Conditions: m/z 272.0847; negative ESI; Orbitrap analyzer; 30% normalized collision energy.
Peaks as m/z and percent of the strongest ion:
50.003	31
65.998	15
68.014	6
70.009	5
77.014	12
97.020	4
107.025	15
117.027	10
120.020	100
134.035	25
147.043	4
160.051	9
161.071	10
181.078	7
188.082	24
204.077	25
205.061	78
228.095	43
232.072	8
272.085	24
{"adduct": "[M-H]-", "neutral_losses": "CO2 (carbon dioxide) to 228.095", "formula": "C11H13F2N3O3", "smiles": "O=C(O)C1CCCN(C(=O)c2cnn(C(F)F)c2)C1"}
